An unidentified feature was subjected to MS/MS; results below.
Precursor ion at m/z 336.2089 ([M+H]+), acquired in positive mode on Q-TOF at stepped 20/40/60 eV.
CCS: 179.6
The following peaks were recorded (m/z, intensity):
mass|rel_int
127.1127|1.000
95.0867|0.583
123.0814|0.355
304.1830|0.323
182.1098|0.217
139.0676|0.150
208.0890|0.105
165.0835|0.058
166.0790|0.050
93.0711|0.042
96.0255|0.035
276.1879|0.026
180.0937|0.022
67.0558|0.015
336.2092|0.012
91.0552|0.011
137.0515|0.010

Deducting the [M+H]+ adduct from the precursor gives 336.2089 - 1.0073 = 335.2016 Da.
formula_candidates=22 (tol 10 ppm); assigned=C18H26FN3O2; error=+2.1 ppm; rdbe=7
Subformula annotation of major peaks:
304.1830 C17H23FN3O+, loss of methanol (CH4O)
208.0890 C10H11FN3O+, loss of C8H16O
182.1098 C9H13FN3+, loss of C9H14O2
166.0790 C8H9FN3+, loss of C10H18O2
165.0835 C9H10FN2+, loss of C9H17NO2
139.0676 C7H8FN2+, loss of C11H19NO2
127.1127 C8H15O+, loss of C10H12FN3O
96.0255 C5H3FN+, loss of C13H24N2O2
95.0867 C7H11+, loss of C11H16FN3O2
Annotated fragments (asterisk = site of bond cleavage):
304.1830 *C1(C(=O)N2CCN(c3cccc(F)n3)CC2)CCCCCC1
208.0890 *C(=O)N1CCN(c2cccc(F)n2)CC1
182.1098 *N1CCN(c2cccc(F)n2)CC1
165.0835 *CCN(CC*)c1cccc(F)n1
Everything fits C1(OC)(C(=O)N2CCN(c3cccc(F)n3)CC2)CCCCCC1, a C18H26FN3O2 molecule.
